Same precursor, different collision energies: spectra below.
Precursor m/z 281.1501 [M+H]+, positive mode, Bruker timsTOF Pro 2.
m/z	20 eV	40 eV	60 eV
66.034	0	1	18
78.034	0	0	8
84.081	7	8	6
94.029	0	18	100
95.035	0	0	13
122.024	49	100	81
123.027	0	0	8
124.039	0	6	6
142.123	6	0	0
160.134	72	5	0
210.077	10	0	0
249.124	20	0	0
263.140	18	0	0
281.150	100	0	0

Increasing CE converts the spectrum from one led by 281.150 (C14H21N2O4+) to one led by 94.029 (C5H4NO+).
FRAGMENTS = 263.140 C14H19N2O3+, 249.124 C13H17N2O3+, 210.077 C10H12NO4+, 160.134 C8H18NO2+, 122.024 C6H4NO2+, 94.029 C5H4NO+, 66.034 C4H4N+
FORMULA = C14H20N2O4
SMILES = COCC1CN(C(=O)c2ccc(O)nc2)CC(C)(C)O1
